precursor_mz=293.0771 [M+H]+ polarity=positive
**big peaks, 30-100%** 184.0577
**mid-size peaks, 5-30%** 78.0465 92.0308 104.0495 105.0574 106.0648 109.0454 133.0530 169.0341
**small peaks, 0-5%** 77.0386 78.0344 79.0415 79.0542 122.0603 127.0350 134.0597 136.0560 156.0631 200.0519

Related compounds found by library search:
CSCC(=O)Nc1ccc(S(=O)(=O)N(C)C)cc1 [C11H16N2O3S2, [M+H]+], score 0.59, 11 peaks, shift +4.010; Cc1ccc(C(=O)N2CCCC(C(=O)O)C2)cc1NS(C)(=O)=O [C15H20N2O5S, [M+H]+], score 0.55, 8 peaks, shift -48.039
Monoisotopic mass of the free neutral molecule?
292.0693
Possible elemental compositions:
C11H14F2N2O3S (+1.7 ppm), C12H21O2PS2 (-7.7 ppm), C9H18ClFO7 (-9.2 ppm); 59 CHNOPSFCl formulas within 10 ppm
Which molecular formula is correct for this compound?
C11H14F2N2O3S
Label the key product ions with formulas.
184.0577 C9H8F2NO+; 136.0560 C8H7FN+; 134.0597 C8H8NO+; 106.0648 C7H8N+; 105.0574 C7H7N+; 104.0495 C7H6N+; 92.0308 C3H4F2N+; 78.0465 C6H6+
Class-specific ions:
77.0386 = phenyl
Present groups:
amide; sulfonamide; benzene ring
Structure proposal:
c1cc(S(=O)(=O)N(C)C)ccc1N(C)C(=O)C(F)F
MS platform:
Bruker timsTOF Pro 2
Which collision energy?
40 eV
CCS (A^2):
161.9
